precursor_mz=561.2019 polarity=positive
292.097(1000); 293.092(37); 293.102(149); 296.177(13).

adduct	[2M+Na]+
neutral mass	269.1063
formula	C13H16FNO4
instrument	Bruker timsTOF Pro 2
collision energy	40 eV
ccs	228.2
